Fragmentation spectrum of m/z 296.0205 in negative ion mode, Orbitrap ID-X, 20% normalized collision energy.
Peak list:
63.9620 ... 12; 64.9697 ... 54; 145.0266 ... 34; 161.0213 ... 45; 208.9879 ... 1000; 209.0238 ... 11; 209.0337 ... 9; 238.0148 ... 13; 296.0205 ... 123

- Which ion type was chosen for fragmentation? [M-H]-
- Monoisotopic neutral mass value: 297.0283
- Formulas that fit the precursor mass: C15H7NO6 (+1.5 ppm), C10H10F3NO4S (-1.6 ppm), C7H8F5NO6 (+2.0 ppm); 27 CHNOPSFCl formulas within 5 ppm
- Which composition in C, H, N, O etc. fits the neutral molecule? C10H10F3NO4S
- Top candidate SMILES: CN(CC(=O)O)S(=O)(=O)c1ccc(C(F)(F)F)cc1
